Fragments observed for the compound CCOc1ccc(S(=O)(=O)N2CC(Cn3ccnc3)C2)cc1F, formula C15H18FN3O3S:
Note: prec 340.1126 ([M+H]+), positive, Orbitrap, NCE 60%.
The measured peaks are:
strong (>30%): 127.0189 139.0302 109.0759 167.0616 83.0291
medium (5-30%): 69.0446 174.9861 107.0603 157.0660 129.0346 203.0175 109.0284 91.0542 109.0447 81.0446 68.0494 110.9898
weak (<5%): 107.0127 155.0503 108.0682
